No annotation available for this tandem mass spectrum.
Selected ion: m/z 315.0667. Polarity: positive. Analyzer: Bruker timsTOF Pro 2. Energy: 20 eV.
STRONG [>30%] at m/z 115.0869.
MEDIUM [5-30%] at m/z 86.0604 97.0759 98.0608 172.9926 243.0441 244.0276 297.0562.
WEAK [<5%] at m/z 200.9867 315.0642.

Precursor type [M+H]+; M(neutral) = 315.0667 - 1.0073 = 314.0594 Da.
Taking C14H16Cl2N2O2 from the 82 candidates at 10 ppm (+1.7 ppm error, RDBE 7).
Which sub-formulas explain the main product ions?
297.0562 C14H15Cl2N2O+, loss of water (H2O)
244.0276 C11H12Cl2NO+, loss of C3H5NO
243.0441 C11H13Cl2N2+, loss of C3H4O2
172.9926 C8H7Cl2+, loss of C6H10N2O2
115.0869 C5H11N2O+, loss of C9H6Cl2O
98.0608 C5H8NO+, loss of C9H9Cl2NO
97.0759 C5H9N2+, loss of C9H8Cl2O2
86.0604 C4H8NO+, loss of C10H9Cl2NO
Substructures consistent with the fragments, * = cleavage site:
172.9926 *CCc1ccc(Cl)cc1Cl
115.0869 *N1CCNC(=O)CC1
98.0608 *CCNC(=O)CC*
Identification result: 1-[3-(2,4-dichlorophenyl)propanoyl]-1,4-diazepan-5-one (C14H16Cl2N2O2) with SMILES c1(Cl)cc(Cl)ccc1CCC(=O)N1CCNC(=O)CC1.
